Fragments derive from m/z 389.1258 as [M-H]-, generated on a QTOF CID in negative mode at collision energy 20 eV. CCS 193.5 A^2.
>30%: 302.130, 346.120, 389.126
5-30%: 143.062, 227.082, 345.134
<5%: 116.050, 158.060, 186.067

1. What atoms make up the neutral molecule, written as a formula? C21H18N4O4
2. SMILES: NC(=O)c1cc(C(=O)N2Cc3ccccc3CC2C(=O)O)nn1-c1ccccc1
